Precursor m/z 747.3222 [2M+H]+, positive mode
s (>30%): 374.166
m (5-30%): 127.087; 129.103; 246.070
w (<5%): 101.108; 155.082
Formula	C18H23N5O2S
Rdbe	10
Smiles	CC1C(=O)N(C)CCN1C(=O)Nc1nnc(C(C)(C)c2ccccc2)s1
Instrument	Bruker timsTOF Pro 2
Collision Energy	stepped 20/40/60 eV
Ccs	278.1
